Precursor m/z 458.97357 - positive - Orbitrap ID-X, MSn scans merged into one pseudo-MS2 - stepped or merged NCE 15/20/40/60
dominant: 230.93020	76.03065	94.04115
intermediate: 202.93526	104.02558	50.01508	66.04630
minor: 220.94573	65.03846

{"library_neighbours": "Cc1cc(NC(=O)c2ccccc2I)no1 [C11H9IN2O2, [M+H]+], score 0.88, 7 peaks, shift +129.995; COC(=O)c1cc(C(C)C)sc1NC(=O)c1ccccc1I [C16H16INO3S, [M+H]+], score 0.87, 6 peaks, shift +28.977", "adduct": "[M+H]+", "formula": "C20H11IO5", "fragments": "230.93020 C7H4IO+; 220.94573 C6H6IO+; 202.93526 C6H4I+; 104.02558 C7H4O+; 94.04115 C6H6O+; 76.03065 C6H4+; 50.01508 C4H2+", "smiles": "O=C(Oc1c(-c2ccco2)oc2ccccc2c1=O)c1ccccc1I", "name": "[2-(furan-2-yl)-4-oxochromen-3-yl] 2-iodobenzoate"}
